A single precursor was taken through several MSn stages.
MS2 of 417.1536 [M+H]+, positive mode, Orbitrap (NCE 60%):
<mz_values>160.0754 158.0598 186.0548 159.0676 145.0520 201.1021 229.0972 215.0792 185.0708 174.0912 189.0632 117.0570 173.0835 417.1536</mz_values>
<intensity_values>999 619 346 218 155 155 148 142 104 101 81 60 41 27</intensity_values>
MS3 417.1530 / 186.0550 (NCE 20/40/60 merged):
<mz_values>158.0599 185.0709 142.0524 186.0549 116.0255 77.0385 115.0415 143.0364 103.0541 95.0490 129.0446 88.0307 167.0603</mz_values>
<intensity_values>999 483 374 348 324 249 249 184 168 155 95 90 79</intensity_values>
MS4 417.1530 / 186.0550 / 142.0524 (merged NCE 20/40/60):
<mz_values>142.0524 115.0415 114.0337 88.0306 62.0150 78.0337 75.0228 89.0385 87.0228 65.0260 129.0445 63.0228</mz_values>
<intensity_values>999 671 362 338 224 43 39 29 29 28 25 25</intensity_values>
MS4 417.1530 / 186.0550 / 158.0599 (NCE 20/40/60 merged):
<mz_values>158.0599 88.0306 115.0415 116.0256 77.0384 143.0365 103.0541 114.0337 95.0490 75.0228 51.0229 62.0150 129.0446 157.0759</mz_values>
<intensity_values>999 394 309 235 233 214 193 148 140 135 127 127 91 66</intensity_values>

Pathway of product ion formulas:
C21H20F3N4O2+, minus C10H12F3N3 gives C11H8NO2+, minus CO gives C10H8NO+
Predicted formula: C21H19F3N4O2
Write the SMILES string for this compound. c1cc(OC)cc2c(C(=O)N3CCN(c4ccc(C(F)(F)F)cn4)CC3)ccnc12
